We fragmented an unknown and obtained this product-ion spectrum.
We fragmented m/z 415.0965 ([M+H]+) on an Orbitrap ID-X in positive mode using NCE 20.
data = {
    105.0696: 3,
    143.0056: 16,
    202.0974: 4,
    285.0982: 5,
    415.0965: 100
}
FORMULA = C20H16ClFN4O3
SMILES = CCOc1ccc(-n2ccn3c(=O)n(Cc4c(F)cccc4Cl)nc3c2=O)cc1
NAME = 2-[(2-chloro-6-fluorophenyl)methyl]-7-(4-ethoxyphenyl)-2H,3H,7H,8H-[1,2,4]triazolo[4,3-a]pyrazine-3,8-dione
